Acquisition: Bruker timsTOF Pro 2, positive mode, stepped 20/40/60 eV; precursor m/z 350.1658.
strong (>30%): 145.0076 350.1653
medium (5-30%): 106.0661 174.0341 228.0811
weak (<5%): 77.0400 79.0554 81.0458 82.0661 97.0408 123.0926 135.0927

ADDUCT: [M+H]+
CANDIDATE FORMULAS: C10H25F2N5O4S (-2.9 ppm), C16H23N5O2S (+3.7 ppm), C10H23ClF3N7O (-5.6 ppm), C13H27N5O2S2 (-6.0 ppm), C19H25FNO2P (-6.2 ppm); 51 CHNOPSFCl formulas within 10 ppm
FORMULA: C16H23N5O2S
FRAGMENTS: 228.0811 C9H14N3O2S+; 145.0076 C4H5N2O2S+; 135.0927 C8H11N2+; 123.0926 C7H11N2+; 106.0661 C7H8N+
SMILES: Cc1ccc(CNC2CCN(S(=O)(=O)c3cnn(C)c3)CC2)nc1
